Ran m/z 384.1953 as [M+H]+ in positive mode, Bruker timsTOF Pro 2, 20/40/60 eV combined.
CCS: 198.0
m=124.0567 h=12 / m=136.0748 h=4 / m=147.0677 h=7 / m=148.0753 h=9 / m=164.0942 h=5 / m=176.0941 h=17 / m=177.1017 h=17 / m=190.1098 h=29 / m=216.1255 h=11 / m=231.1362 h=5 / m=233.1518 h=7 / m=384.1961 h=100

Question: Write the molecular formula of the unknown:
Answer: C19H22FN7O
Question: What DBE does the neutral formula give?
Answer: 12
Question: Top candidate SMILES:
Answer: Cc1nc(N2CCN(C(C(N)=O)c3ccc(F)cc3)CC2)c2cnn(C)c2n1
